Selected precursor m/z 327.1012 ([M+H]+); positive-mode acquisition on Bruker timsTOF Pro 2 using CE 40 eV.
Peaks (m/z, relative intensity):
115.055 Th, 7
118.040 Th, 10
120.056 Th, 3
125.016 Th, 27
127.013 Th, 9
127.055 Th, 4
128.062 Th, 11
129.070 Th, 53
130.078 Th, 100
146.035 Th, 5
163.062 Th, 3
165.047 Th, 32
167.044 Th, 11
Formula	C17H15ClN4O
Groups	amide; benzene ring; imidazole; aryl chloride
Smiles	O=C(NC(c1ccc(Cl)cc1)C1CC1)c1nccn2ccnc12
Name	N-[(4-chlorophenyl)(cyclopropyl)methyl]imidazo[1,2-a]pyrazine-8-carboxamide
